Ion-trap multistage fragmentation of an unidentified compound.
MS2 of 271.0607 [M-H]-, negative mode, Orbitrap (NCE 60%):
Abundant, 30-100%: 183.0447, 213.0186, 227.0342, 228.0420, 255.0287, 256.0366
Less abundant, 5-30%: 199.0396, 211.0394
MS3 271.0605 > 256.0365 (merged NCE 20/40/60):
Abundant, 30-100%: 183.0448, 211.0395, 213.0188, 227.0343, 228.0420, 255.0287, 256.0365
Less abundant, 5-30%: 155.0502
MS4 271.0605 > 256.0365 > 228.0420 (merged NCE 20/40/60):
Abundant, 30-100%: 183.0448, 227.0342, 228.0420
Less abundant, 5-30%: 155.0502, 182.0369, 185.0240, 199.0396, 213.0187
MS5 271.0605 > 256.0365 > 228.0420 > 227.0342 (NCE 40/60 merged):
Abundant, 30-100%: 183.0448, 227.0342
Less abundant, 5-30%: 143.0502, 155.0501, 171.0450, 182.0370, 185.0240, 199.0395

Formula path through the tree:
C15H11O5- -(CH3)-> C14H8O5- -(CO)-> C13H8O4- -(H)-> C13H7O4-
1. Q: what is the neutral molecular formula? C15H12O5
2. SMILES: c12cc(O)cc(C)c1c1cc(OC)cc(O)c1c(=O)o2
3. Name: Alternariol monomethyl ether
